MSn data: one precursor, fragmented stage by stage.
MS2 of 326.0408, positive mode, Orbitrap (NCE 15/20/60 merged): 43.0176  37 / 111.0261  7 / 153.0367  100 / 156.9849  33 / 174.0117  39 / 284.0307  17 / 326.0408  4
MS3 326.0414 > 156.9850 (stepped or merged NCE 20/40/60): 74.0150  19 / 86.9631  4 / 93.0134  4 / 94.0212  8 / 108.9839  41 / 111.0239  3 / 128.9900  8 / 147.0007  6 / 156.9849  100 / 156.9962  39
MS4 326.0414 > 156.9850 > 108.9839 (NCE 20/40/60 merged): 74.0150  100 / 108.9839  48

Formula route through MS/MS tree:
C15H14ClFNO2S+ -(C8H11NOS)-> C7H3ClFO+ -(CHFO)-> C6H2Cl+
Precursor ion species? [M+H]+
What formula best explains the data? C15H13ClFNO2S
Q: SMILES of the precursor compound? c1ccc(Cl)c(C(=O)NCCc2ccc(C(C)=O)s2)c1F
